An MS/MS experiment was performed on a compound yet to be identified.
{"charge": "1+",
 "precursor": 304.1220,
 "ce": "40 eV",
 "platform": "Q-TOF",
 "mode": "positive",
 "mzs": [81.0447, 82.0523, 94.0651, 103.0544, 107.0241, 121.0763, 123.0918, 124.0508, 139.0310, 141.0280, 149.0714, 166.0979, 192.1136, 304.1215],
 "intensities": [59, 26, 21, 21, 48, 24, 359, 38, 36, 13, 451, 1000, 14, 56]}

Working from [M+H]+: M = 304.1220 - 1.0073 = 303.1147 Da.
Formula: C16H18ClN3O, +2.9 ppm, RDBE 9 (one of 35 candidates at 10 ppm).
The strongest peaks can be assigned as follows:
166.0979 C8H12N3O+, loss of C8H7Cl
149.0714 C8H9N2O+, loss of C8H10ClN
139.0310 C8H8Cl+, loss of C8H11N3O
124.0508 C5H6N3O+, loss of C11H13Cl
123.0918 C7H11N2+, loss of C9H8ClNO
107.0241 C5H3N2O+, loss of C11H16ClN
81.0447 C4H5N2+, loss of C12H14ClNO
Rough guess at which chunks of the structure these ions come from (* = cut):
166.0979 *NC(=O)c1cnc2n1CCCC2
149.0714 *C(=O)c1cnc2n1CCCC2
139.0310 *C(C)c1ccc(Cl)cc1
123.0918 *c1cnc2n1CCCC2
Best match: CC(NC(=O)c1cnc2n1CCCC2)c1ccc(Cl)cc1 [C16H18ClN3O]
